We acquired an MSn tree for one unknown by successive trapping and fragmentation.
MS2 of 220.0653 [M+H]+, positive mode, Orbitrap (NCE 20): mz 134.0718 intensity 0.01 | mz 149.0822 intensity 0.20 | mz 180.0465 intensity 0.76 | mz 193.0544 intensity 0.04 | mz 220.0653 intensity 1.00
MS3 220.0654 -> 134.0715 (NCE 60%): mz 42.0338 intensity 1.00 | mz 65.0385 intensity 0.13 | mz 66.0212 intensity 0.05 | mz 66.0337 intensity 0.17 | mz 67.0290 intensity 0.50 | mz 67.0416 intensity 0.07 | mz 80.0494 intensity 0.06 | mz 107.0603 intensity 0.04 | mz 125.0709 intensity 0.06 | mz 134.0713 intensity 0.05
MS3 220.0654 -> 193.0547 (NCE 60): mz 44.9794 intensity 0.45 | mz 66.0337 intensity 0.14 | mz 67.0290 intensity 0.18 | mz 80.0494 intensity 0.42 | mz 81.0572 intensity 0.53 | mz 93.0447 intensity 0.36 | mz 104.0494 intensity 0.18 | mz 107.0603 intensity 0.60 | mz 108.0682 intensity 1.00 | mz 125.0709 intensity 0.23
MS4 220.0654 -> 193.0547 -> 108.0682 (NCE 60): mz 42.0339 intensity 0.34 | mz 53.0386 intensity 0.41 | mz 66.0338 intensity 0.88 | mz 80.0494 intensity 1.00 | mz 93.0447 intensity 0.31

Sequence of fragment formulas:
C9H10N5S+ -(CHN)-> C8H9N4S+
Formula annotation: C9H9N5S
Which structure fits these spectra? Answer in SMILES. Cc1cc(C)n2nc(SCC#N)nc2n1
